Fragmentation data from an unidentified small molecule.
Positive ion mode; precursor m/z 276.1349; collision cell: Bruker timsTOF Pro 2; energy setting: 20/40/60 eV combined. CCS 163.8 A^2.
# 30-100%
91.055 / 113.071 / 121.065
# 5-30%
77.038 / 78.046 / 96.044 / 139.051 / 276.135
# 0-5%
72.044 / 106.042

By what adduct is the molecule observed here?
[M+H]+
Suggest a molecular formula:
C14H17N3O3
Name:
1-[(3-methoxyphenyl)methyl]-3-[(3-methyl-1,2-oxazol-5-yl)methyl]urea
Can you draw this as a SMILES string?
COc1cccc(CNC(=O)NCc2cc(C)no2)c1
